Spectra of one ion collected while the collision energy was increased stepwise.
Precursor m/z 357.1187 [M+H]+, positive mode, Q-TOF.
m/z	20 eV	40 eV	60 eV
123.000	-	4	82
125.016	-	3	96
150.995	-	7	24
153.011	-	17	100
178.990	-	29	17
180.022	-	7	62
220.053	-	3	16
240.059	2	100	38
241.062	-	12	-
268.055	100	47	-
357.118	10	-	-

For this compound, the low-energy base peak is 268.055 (C13H12ClFNO2+) and the high-energy base peak is 153.011 (C8H6ClO+).
FORMULA	C17H19ClF2N2O2
SMILES	O=C(Cc1c(Cl)cccc1C(=O)N1CCC(F)C1)N1CCC(F)C1
